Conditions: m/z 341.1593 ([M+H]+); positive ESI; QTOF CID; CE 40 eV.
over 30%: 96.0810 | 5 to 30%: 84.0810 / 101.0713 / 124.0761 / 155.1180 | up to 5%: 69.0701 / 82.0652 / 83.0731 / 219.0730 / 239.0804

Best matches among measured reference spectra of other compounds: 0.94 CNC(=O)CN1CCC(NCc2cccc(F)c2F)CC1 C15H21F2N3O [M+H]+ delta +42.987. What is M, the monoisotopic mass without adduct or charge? 340.1511. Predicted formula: C16H19F3N4O. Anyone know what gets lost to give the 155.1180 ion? C8H5F3N2. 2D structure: CNC(=O)CN1CCC(Nc2cc(C#N)ccc2C(F)(F)F)CC1.
